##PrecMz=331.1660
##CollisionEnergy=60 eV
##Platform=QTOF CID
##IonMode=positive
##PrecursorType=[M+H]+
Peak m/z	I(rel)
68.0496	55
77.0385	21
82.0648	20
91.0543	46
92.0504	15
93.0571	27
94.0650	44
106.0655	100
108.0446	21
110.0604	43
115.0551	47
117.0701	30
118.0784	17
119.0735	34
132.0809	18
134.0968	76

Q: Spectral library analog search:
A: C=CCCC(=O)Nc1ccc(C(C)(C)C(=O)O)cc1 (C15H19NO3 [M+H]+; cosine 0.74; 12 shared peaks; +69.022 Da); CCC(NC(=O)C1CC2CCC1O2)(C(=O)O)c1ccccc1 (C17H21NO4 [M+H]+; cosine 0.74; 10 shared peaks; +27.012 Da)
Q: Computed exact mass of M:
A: 330.1580
Q: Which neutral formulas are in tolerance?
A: C18H22N2O4 (+2.3 ppm), C16H24F2N2OS (+3.0 ppm), C14H26F3O3P (+4.7 ppm), C13H20F2N6O2 (-8.7 ppm), C11H27N2O7P (+9.5 ppm); 48 CHNOPSFCl formulas within 10 ppm
Q: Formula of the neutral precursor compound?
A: C18H22N2O4
Q: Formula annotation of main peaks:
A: 134.0968 C9H12N+, 115.0551 C9H7+, 106.0655 C7H8N+, 94.0650 C6H8N+, 68.0496 C4H6N+
Q: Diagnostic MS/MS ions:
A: 77.0385 = phenyl
Q: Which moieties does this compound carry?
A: carboxylic acid, amide, benzene ring
Q: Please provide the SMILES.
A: Cc1noc(C)c1CCC(=O)Nc1ccc(C(C)(C)C(=O)O)cc1
